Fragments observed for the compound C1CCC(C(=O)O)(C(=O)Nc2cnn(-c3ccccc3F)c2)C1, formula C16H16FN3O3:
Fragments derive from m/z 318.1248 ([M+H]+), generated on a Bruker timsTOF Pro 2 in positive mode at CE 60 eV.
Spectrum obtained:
122.0405	100
149.0516	67
124.0563	47
95.0293	39	C6H4F+
129.0452	34
134.0407	27
102.0342	25
161.0513	24	C9H6FN2+
204.0576	21	C10H7FN3O+
135.0479	19
67.0551	13	C5H7+
184.0514	13
109.0454	12	C7H6F+
95.0498	9
85.0408	9
107.0297	9
CCS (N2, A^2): 177.0
